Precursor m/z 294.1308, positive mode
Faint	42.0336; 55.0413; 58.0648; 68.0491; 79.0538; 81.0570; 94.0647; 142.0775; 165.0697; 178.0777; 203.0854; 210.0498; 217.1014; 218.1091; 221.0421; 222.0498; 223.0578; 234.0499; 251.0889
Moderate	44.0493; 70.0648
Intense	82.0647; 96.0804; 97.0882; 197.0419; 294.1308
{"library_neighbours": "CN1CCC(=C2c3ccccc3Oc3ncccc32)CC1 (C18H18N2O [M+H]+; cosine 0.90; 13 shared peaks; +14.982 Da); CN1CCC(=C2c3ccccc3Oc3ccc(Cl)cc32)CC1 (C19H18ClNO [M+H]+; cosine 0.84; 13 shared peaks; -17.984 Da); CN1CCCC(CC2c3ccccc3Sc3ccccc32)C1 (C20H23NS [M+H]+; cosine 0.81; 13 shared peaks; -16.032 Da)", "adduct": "[M+H]+", "formula": "C19H19NS", "rdbe": "11", "class": "1-benzothiopyrans", "name": "pimethixene", "smiles": "C1CC(=C2c3ccccc3Sc3ccccc32)CCN1C", "instrument": "Orbitrap ID-X", "collision_energy": "merged NCE 20/45/60"}
